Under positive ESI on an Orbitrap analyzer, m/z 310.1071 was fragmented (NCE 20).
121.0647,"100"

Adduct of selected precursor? [M+H]+
Mass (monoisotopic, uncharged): 309.1001
Formulas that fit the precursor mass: C10H16F5NO4 (-0.4 ppm), C18H15NO4 (-0.9 ppm), C13H16ClN5O2 (+1.8 ppm), C12H24NO2PS2 (+3.9 ppm); 26 CHNOPSFCl formulas within 5 ppm
Formula: C18H15NO4
What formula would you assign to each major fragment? 121.0647 C8H9O+
Any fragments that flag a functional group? 121.0647 = methoxybenzyl
Q: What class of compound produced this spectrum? 1-benzylquinolines
Suggested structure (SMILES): COc1ccc(Cn2cc(C(=O)O)c(=O)c3ccccc32)cc1
Known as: BQCA
